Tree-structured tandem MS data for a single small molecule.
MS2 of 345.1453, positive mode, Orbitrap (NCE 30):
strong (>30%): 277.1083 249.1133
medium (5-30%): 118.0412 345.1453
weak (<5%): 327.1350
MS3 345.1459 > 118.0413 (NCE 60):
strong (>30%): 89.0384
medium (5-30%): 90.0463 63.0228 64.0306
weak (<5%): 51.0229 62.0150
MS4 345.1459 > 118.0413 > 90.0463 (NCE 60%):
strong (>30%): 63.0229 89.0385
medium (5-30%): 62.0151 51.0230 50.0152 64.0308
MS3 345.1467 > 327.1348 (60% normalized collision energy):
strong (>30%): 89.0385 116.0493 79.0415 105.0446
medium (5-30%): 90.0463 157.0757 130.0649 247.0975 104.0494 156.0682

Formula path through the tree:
C19H17N6O+ -(C11H11N6)-> C8H6O+ -(CO)-> C7H6+
C19H17N6O+ -(H2O)-> C19H15N6+
1. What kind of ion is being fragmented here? [M+H]+
2. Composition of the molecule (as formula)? C19H16N6O
3. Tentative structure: c1(C(=O)Nc2cc(-c3ccncc3)[nH]n2)ccc(Cn2cccn2)cc1
